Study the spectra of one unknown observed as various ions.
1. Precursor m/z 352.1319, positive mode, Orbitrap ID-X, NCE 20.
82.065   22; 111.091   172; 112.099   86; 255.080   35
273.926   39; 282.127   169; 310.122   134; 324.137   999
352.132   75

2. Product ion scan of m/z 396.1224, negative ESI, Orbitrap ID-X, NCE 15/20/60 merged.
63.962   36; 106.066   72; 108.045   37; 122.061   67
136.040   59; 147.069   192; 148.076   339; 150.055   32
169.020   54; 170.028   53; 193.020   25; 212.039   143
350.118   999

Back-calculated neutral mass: 351.1246 from 352.1319 as [M+H]+; 351.1242 from 396.1224 as [M+HCOO]-.
Formula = C16H21N3O4S
Fragments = from the [M+H]+ precursor, 324.137 C15H22N3O3S+, 310.122 C14H20N3O3S+, 282.127 C13H20N3O2S+, 112.099 C6H12N2+, 111.091 C6H11N2+
Smiles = O=C1CN(S(=O)(=O)c2ccc(C)c(NC(C)=O)c2)CCN1C1CC1
